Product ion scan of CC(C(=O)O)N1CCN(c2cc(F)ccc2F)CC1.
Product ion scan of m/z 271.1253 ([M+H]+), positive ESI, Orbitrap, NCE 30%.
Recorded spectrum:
productMz=225.120 i=100 annotation=C12H15F2N2+
productMz=271.125 i=16 annotation=C13H17F2N2O2+
productMz=84.081 i=8 annotation=C5H10N+
productMz=156.062 i=8 annotation=C8H8F2N+
productMz=168.062 i=7 annotation=C9H8F2N+
productMz=196.081 i=4 annotation=C10H10F2N2+
productMz=116.071 i=4 annotation=C5H10NO2+
productMz=70.065 i=2 annotation=C4H8N+
productMz=198.096 i=2 annotation=C10H12F2N2+
